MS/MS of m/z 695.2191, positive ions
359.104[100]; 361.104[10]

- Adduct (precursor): [2M+Na]+
- Proposed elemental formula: C16H20N2O4S
- Instrument: Bruker timsTOF Pro 2
- Collision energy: stepped 20/40/60 eV
- Collision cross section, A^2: 241.0
